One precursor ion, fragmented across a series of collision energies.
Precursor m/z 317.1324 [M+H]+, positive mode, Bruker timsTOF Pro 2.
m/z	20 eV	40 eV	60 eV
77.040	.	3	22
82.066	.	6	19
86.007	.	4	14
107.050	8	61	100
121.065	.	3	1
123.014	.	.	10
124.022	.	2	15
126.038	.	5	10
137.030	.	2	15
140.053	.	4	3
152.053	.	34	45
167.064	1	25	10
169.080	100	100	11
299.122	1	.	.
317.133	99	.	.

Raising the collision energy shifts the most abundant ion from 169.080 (C8H13N2S+) to 107.050 (C7H7O+).
formula: C17H20N2O2S
smiles: O=C(CCc1ccc(O)cc1)N1CCC(c2nccs2)CC1
